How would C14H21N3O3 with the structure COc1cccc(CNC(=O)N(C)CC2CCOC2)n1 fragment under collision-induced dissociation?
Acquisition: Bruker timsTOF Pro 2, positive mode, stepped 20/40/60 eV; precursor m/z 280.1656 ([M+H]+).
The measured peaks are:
+++ (over 30%): 165.0664 122.0604. ++ (5 to 30%): 116.1073 83.0495 77.0389 94.0655 107.0370 79.0421.
Ion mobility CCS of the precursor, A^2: 162.4
